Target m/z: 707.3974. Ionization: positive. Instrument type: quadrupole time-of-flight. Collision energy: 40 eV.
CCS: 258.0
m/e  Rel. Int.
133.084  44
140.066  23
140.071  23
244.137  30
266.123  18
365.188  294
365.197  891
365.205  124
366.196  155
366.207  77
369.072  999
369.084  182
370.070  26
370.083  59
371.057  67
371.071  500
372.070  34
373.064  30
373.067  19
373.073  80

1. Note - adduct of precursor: [2M+Na]+
2. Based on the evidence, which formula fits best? C19H26N4O2
3. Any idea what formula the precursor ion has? C38H52N8NaO4+
4. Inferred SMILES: CC(C)(C)NC(=O)N1CCC(NC(=O)c2cccc(CC#N)c2)CC1
